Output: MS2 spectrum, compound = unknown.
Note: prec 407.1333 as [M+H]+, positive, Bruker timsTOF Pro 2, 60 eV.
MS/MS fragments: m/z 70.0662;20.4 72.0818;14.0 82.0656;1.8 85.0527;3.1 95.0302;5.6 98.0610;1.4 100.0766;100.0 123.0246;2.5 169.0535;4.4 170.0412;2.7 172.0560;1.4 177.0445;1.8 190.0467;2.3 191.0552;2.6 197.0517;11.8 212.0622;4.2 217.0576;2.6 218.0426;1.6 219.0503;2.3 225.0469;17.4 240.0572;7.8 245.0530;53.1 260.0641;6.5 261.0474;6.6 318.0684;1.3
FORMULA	C19H17F3N4O3
NAME	4-methyl-2-(3-{6-[2-(trifluoromethyl)phenoxy]pyridin-3-yl}-1,2,4-oxadiazol-5-yl)morpholine
SMILES	CN1CCOC(c2nc(-c3ccc(Oc4ccccc4C(F)(F)F)nc3)no2)C1
